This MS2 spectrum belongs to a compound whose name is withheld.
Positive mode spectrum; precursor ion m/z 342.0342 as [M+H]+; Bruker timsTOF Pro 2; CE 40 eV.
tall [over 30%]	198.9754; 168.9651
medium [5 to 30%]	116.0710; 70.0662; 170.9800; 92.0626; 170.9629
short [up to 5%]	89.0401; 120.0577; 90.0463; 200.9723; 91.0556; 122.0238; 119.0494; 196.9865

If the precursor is [M+H]+, then M = 342.0342 - 1.0073 = 341.0269 Da.
The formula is C14H16BrNO4 (+1.9 ppm, RDBE 7).
Interpreting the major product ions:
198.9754 C8H8BrO+, loss of C6H9NO3
170.9800 C7H8Br+, loss of C7H9NO4
168.9651 C7H6Br+, loss of C7H11NO4
120.0577 C8H8O+, loss of C6H9BrNO3
116.0710 C5H10NO2+, loss of C9H7BrO2
92.0626 C7H8+, loss of C7H9BrNO4
90.0463 C7H6+, loss of C7H11BrNO4
89.0401 C7H5+, loss of C7H12BrNO4
70.0662 C4H8N+, loss of C10H9BrO4; pyrrolinium (proline/pyrrolidine immonium)
Pieces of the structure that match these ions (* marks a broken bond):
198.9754 *Cc1cc(Br)ccc1OC
170.9800 *Cc1cc(Br)ccc1*
168.9651 *Cc1cc(Br)ccc1*
120.0577 *Cc1cc(*)ccc1OC
The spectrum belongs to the C14H16BrNO4 compound COc1ccc(Br)cc1CC(=O)N1CCCC1C(=O)O.
